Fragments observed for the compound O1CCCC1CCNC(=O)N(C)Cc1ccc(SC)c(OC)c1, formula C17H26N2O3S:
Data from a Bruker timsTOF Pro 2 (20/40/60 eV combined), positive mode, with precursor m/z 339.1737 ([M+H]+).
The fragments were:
{"mzs": [91.054, 107.050, 151.022, 152.030, 153.028, 167.053, 169.050, 339.174],
 "intensities": [3, 6, 11, 13, 2, 100, 5, 5],
 "annotation": ["C7H7+", "C7H7O+", "C8H7OS+", "C8H8OS+", "", "C9H11OS+", "", "C17H27N2O3S+"]}
